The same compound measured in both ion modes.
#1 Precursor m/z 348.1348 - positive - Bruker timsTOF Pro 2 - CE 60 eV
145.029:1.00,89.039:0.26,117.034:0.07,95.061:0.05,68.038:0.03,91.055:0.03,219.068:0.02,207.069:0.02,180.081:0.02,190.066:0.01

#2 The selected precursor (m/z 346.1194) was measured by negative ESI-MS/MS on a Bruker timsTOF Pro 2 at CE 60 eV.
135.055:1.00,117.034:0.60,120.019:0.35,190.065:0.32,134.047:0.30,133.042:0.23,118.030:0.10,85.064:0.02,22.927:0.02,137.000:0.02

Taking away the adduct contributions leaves 347.1275 from 348.1348 as [M+H]+, 347.1267 from 346.1194 as [M-H]-.
Formula: C20H17N3O3
Fragments: from the [M-H]- precursor, 190.065 C14H8N-; 118.030 C7H4NO-; 117.034 C8H5O-
Smiles: O=C(Nc1cccc(OCCn2ccnc2)c1)c1coc2ccccc12
Name: N-{3-[2-(1H-imidazol-1-yl)ethoxy]phenyl}-1-benzofuran-3-carboxamide
